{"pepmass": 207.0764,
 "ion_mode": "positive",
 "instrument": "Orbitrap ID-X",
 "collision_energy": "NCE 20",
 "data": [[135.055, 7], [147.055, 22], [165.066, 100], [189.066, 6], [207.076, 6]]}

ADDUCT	[M+H]+
FORMULA	C10H10N2O3
FRAGMENTS	165.066 C8H9N2O2+, 147.055 C8H7N2O+, 135.055 C7H7N2O+
SMILES	O=C1CCNc2ccc(C(=O)O)cc2N1
